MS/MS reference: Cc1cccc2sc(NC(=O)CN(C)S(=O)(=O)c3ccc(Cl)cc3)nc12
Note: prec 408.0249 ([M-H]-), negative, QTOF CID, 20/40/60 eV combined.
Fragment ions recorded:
mz:111.001 int:48
mz:126.996 int:4
mz:163.034 int:31
mz:174.963 int:100
mz:203.989 int:8
mz:232.055 int:10
mz:408.025 int:95
Ion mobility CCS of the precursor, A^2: 186.2
